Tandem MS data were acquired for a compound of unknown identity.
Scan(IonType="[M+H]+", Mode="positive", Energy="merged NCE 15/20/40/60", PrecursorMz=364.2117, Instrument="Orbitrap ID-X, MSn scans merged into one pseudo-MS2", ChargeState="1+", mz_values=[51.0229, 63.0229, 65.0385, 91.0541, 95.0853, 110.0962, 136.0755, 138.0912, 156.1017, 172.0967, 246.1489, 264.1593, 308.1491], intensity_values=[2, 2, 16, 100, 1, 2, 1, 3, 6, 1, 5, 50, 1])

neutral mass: 363.2046
neutral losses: C5H8O2 (a Boc group, as isobutene + CO2) to 264.1593
formula: C20H29NO5
rdbe: 7
smiles: CC(C(=O)OCc1ccccc1)C(O)C1CCCN1C(=O)OC(C)(C)C
